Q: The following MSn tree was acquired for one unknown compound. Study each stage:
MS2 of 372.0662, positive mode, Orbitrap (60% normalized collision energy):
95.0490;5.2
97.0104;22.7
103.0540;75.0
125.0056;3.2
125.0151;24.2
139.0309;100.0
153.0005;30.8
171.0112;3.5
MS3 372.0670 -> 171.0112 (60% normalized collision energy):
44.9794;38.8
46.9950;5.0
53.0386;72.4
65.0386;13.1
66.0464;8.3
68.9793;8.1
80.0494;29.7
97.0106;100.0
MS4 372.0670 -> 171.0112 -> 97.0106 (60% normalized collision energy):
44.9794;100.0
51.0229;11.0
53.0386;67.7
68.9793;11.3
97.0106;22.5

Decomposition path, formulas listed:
C16H19ClNO5S+ -(C9H12ClNO2)-> C7H7O3S+ -(C2H2O3)-> C5H5S+
How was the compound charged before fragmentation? [M+H]+. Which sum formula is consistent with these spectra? C16H18ClNO5S. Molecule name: 2-[3-(2-chlorophenyl)propanoyl]-5,5-dioxo-5lambda6-thia-2-azaspiro[3.4]octane-8-carboxylic acid. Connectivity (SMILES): O=C(O)C1CCS(=O)(=O)C12CN(C(=O)CCc1ccccc1Cl)C2.
